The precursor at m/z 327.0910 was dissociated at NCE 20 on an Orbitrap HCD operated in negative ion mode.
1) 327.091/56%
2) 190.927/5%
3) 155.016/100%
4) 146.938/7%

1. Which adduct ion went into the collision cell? [M-H]-
2. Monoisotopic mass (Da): 328.0994
3. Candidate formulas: C15H21Cl2F3 (+3.2 ppm), C16H13FN4O3 (+3.4 ppm), C16H16N4O2S (-3.4 ppm); 34 CHNOPSFCl formulas within 5 ppm
4. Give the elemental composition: C16H16N4O2S
5. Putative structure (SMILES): Cc1ccc(S(=O)(=O)Nn2nnc(-c3ccccc3)c2C)cc1
